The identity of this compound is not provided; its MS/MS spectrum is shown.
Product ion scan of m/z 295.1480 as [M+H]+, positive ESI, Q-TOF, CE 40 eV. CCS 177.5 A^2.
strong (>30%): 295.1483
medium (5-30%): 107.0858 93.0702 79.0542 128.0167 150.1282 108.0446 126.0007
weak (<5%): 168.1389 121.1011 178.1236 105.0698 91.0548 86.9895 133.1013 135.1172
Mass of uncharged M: 294.1402. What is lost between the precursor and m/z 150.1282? C5H7NO2S. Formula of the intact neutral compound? C15H22N2O2S. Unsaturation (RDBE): 6. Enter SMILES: Cc1ncc(C(=O)N2CCC3(CCC(O)CC3)CC2)s1.
